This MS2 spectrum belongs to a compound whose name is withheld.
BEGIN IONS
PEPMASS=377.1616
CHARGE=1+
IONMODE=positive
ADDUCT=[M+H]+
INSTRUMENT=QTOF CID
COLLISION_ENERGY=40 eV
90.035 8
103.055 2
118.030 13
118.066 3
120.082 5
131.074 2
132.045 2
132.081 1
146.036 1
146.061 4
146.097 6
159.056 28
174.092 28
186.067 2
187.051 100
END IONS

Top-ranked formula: C21H20N4O3. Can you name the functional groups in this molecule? amide, lactam, benzene ring. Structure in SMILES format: Cc1ccc(N2CCC(NC(=O)c3cccc(-c4nnc(C)o4)c3)C2=O)cc1.
